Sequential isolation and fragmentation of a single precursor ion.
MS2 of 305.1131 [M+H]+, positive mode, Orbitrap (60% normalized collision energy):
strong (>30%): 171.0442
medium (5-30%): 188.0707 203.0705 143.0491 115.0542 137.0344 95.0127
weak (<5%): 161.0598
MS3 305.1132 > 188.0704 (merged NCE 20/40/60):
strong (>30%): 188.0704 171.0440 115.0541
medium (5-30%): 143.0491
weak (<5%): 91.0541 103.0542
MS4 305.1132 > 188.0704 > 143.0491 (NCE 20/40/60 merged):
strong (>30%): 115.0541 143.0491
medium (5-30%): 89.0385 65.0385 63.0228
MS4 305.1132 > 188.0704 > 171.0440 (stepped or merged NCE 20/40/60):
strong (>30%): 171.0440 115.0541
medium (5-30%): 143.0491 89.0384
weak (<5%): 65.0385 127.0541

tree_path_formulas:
C15H17N2O5+ -(C4H7NO3)-> C11H10NO2+ -(CH3NO)-> C10H7O+
C15H17N2O5+ -(C4H7NO3)-> C11H10NO2+ -(H3N)-> C11H7O2+
Neutral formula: C15H16N2O5
Give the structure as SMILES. COC(=O)C1C2c3ccccc3OC1(C)NC(=O)N2C(C)=O
Exam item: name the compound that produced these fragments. (Chimeric precursor selection)
